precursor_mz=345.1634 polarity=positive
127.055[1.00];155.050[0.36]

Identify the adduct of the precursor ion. [M+H]+
MolecularFormula: C19H24N2O2S
Which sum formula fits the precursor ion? C19H25N2O2S+
Annotate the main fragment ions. 155.050 C11H7O+; 127.055 C10H7+
Propose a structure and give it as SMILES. C1CN(C(C)(C)CNC(=O)c2cccc3ccccc23)CCS1=O
Which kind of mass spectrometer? Bruker timsTOF Pro 2
Energy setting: 60 eV
Collision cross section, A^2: 184.4
